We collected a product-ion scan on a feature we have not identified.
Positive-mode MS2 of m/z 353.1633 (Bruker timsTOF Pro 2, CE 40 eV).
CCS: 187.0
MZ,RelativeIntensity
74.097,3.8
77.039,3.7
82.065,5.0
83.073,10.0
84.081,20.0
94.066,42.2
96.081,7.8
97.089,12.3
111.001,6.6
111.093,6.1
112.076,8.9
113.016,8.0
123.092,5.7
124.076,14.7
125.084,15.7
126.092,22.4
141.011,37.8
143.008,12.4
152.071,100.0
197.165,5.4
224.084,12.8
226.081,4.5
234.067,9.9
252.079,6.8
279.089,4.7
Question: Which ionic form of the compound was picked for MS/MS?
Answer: [M+H]+
Question: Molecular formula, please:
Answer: C18H25ClN2O3
Question: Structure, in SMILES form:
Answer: CC(C)CNC(=O)C1CCCN(C(=O)COc2ccc(Cl)cc2)C1
